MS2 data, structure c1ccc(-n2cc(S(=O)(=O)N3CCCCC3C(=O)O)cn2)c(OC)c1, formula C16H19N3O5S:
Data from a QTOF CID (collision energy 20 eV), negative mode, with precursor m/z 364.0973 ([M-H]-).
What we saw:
# mass	I
159.0560	50
173.0723	225
223.0187	238
237.0341	478
268.1098	88
364.0982	999
CCS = 181.0
